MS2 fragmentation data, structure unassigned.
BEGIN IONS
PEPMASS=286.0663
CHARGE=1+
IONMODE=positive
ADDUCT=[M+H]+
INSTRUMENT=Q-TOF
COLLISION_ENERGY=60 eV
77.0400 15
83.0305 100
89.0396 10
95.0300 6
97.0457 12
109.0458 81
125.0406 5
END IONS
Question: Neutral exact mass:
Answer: 285.0583
Question: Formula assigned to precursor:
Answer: C11H13FN3O3S+
Question: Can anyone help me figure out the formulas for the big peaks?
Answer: 109.0458 C7H6F+, 97.0457 C6H6F+, 95.0300 C6H4F+
Question: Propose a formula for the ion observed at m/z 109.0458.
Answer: C7H6F+
Question: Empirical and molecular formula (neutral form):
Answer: C11H12FN3O3S
Question: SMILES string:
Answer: CCc1nnc(NS(=O)(=O)c2ccc(C)cc2F)o1
